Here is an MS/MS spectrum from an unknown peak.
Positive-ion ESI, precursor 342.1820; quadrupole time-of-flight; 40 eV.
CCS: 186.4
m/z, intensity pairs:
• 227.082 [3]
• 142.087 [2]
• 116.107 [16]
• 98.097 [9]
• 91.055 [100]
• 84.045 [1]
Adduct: [M+H]+
Formula: C19H23N3O3
Smiles: CC1CN(C(=O)Nc2cccn(Cc3ccccc3)c2=O)CC(C)O1
